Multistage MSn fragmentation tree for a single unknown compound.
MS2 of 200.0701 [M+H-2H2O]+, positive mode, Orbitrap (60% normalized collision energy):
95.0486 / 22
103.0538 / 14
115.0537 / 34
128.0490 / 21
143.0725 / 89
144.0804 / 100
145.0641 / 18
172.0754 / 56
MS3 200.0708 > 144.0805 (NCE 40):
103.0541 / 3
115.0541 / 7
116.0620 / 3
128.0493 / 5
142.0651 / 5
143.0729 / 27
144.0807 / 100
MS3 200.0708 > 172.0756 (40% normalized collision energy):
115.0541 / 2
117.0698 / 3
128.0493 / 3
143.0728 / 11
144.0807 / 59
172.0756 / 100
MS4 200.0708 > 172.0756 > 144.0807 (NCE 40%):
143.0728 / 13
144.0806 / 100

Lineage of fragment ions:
C12H10NO2+ -(C2O2)-> C10H10N+
C12H10NO2+ -(CO)-> C11H10NO+ -(CO)-> C10H10N+
1. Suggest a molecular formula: C12H13NO4
2. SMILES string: COc1cccc(N2CC(C(=O)O)CC2=O)c1
